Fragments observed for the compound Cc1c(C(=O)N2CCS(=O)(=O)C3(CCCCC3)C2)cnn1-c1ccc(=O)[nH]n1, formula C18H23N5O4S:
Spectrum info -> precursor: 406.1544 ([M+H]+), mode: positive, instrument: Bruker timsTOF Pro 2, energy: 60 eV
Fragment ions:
big peaks, 30-100%: m/z 146.048; 148.051; 203.058
mid-size peaks, 5-30%: m/z 109.040; 118.053; 136.051; 175.062
small peaks, 0-5%: m/z 105.045; 108.056; 119.062; 120.057; 122.036
Ion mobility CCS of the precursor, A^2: 198.0
